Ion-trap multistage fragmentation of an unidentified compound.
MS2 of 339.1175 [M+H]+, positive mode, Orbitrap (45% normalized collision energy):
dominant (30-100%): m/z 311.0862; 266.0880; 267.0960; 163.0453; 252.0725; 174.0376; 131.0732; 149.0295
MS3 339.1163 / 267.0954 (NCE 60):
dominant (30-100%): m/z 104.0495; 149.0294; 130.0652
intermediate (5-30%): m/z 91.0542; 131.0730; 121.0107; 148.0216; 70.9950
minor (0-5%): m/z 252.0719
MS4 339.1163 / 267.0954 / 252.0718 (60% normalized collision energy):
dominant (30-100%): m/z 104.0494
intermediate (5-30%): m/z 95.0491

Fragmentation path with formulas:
C19H19N2O2S+, minus C3H4O2 gives C16H15N2S+, minus CH3 gives C15H12N2S+
1. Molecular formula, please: C19H18N2O2S
2. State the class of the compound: Organonitrogen compounds / Amines
3. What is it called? Neuropathiazol
4. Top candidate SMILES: CCOC(=O)c1ccc(N(C)c2csc(-c3ccccc3)n2)cc1
